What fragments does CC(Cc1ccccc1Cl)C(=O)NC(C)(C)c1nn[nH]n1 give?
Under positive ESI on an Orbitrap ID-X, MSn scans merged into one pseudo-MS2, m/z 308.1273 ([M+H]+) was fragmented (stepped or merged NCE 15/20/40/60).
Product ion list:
<peaks>
m/z=68.0494, I=15 = C4H6N+
m/z=83.0602, I=23
m/z=89.0385, I=15 = C7H5+
m/z=111.0664, I=28 = C4H7N4+
m/z=125.0151, I=100 = C7H6Cl+
m/z=128.0928, I=47 = C4H10N5+
m/z=153.0463, I=46 = C9H10Cl+
m/z=308.1273, I=10 = C14H19ClN5O+
</peaks>
